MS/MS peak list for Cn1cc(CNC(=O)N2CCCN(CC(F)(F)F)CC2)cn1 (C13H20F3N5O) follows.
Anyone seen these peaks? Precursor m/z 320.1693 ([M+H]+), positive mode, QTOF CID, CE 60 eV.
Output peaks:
major, over 30% at m/z 95.061.
moderate, 5 to 30% at m/z 140.069, 126.052, 112.037, 92.031, 83.060.
minor, up to 5% at m/z 181.059, 153.064.
Collision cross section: 242.7
